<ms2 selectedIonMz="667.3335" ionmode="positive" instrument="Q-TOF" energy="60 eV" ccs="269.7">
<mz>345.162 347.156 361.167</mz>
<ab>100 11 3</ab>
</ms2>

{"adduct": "[2M+Na]+", "formula": "C17H26N2O2S"}
